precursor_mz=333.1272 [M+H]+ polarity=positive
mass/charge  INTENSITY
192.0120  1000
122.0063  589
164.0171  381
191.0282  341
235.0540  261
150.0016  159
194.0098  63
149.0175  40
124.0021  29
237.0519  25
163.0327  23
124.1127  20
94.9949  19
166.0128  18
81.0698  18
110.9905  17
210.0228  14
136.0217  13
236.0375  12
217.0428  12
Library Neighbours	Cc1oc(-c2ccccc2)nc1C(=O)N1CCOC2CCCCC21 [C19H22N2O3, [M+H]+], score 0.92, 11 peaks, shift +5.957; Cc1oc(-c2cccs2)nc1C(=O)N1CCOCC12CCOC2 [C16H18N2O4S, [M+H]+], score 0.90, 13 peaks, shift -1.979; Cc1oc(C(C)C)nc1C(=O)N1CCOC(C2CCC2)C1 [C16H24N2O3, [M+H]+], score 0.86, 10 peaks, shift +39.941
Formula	C17H20N2O3S
Precursor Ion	C17H21N2O3S+
Smiles	Cc1oc(-c2cccs2)nc1C(=O)N1CCOC2CCCCC21
Instrument	Bruker timsTOF Pro 2
Collision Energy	40 eV
Ccs	177.0
